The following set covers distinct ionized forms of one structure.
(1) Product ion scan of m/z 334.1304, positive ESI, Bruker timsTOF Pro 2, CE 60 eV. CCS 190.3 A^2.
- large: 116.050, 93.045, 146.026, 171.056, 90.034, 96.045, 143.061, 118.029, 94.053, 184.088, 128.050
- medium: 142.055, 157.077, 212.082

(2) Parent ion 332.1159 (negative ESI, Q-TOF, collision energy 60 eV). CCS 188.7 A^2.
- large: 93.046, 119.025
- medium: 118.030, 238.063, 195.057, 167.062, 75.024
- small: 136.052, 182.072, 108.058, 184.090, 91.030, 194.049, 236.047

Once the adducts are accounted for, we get 333.1231 from 334.1304 as [M+H]+, 333.1232 from 332.1159 as [M-H]-.
Determine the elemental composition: C18H15N5O2
Assign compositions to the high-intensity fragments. from the [M+H]+ precursor, 146.026 C8H4NO2+; 118.029 C7H4NO+; 94.053 C5H6N2+; 93.045 C5H5N2+; 90.034 C6H4N+
Propose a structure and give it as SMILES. Cc1nccc(C(=O)Nc2cccc(C(=O)Nc3ccccn3)c2)n1
